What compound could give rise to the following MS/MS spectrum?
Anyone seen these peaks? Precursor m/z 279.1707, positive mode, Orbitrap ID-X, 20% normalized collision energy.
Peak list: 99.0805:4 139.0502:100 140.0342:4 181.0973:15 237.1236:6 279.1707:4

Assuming [M+H]+, what neutral mass results? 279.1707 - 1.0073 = 278.1634 Da.
My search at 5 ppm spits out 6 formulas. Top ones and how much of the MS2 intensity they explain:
C8H22N8OS -1.1 ppm, 3%
C15H22N2O3 +1.4 ppm, 100%
C13H24F2N2S +2.1 ppm, 7%
C10H23ClN6O +4.4 ppm, 15%
C13H27O4P -4.6 ppm, 3%
The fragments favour C15H22N2O3 (+1.4 ppm; RDBE 6).
Formulas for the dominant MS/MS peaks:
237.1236 C12H17N2O3+, loss of propene (C3H6)
181.0973 C9H13N2O2+, loss of C6H10O
139.0502 C6H7N2O2+, loss of C9H16O
99.0805 C6H11O+, loss of C9H12N2O2
Portions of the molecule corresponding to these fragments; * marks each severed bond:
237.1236 *Oc1cccc(C(=O)NC2(C)CCOCC2)n1
181.0973 *NC(=O)c1cccc(OC(C)C)n1
139.0502 *NC(=O)c1cccc(O*)n1
99.0805 *C1(C)CCOCC1
Structure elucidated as CC(C)Oc1cccc(C(=O)NC2(C)CCOCC2)n1; its formula is C15H22N2O3.
